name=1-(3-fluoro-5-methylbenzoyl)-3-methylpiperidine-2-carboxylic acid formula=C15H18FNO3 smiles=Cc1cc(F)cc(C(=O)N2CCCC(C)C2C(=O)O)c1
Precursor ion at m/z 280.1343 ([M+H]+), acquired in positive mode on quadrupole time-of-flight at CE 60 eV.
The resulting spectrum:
83.030, 31
89.039, 4 (C7H5+)
109.045, 100 (C7H6F+)
137.042, 10
CCS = 162.6
